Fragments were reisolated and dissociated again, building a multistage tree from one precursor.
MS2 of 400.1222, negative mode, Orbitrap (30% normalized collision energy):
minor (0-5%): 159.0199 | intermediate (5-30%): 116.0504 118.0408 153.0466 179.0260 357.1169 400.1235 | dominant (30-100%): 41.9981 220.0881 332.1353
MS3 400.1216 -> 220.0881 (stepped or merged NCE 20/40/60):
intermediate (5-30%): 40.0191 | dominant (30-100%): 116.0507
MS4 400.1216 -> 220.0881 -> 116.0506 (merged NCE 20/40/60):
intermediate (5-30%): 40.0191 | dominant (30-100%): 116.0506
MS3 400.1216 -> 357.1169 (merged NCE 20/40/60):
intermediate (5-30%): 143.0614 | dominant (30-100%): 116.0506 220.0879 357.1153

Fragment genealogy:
C22H15FN5O2- -(C8H5FN2O2)-> C14H10N3-
C22H15FN5O2- -(CHNO)-> C21H14FN4O-
{"adduct": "[M-H]-", "formula": "C22H16FN5O2", "smiles": "NC(=O)c1cc(NC(=O)c2cn(-c3ccccc3)nc2-c2ccncc2)ccc1F"}
